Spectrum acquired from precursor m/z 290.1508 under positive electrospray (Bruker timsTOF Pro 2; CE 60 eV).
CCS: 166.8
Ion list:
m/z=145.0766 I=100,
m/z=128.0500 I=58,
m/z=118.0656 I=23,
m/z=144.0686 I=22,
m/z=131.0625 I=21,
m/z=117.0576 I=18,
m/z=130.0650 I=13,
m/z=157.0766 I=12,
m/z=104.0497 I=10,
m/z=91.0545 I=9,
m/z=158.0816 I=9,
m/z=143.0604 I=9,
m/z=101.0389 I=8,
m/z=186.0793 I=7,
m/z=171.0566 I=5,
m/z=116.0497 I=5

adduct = [M+H]+
candidate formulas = C15H19N3O3 (+3.1 ppm), C13H21F2N3S (+3.8 ppm), C9H21F2N3O5 (-4.9 ppm), C10H17F2N7O (-9.5 ppm); 20 CHNOPSFCl formulas within 10 ppm
formula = C15H19N3O3
fragments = 145.0766 C9H9N2+; 128.0500 C9H6N+; 118.0656 C8H8N+
groups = amide; methoxy; benzene ring; indole
smiles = CNC(=O)Cn1ccc2ccc(NC(=O)CCOC)cc21
